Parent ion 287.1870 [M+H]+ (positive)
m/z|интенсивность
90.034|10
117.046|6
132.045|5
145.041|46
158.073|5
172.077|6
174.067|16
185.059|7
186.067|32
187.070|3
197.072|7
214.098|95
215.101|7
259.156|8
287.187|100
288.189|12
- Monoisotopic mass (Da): 286.1794
- Molecular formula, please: C16H22N4O
- Neutral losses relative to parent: C2H4 (ethylene) to 259.156; C4H11N (diethylamine) to 214.098
- Give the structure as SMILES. C(C)N(CC)C1CCN(c2nc3ccccc3c(=O)[nH]2)C1
- Instrument: Bruker timsTOF Pro 2
- Energy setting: stepped 20/40/60 eV
- CCS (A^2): 166.7
